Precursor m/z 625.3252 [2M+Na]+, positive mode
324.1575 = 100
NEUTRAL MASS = 301.1678
FORMULA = C18H23NO3
FRAGMENTS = 324.1575 C18H23NNaO3+
INSTRUMENT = Bruker timsTOF Pro 2
COLLISION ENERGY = 20 eV
CCS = 265.8
